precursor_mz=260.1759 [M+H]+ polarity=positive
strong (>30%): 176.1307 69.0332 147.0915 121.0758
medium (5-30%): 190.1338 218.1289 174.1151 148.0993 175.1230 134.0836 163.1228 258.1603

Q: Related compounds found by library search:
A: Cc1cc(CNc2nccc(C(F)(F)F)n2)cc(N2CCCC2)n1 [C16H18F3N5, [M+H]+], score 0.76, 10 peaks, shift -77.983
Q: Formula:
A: C15H21N3O
Q: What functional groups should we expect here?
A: amide; pyridine; pyrrolidine
Q: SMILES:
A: Cc1cc(CNC(=O)C2CC2)cc(N2CCCC2)n1
Q: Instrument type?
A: Orbitrap ID-X
Q: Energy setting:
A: NCE 60%
